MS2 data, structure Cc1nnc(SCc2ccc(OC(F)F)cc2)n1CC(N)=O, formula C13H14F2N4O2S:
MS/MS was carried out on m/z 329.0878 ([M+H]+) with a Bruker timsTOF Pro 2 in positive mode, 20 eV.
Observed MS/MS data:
107.050 | 6
157.047 | 100 C8H7F2O+
261.081 | 11 C12H13N4OS+
329.089 | 33 C13H15F2N4O2S+
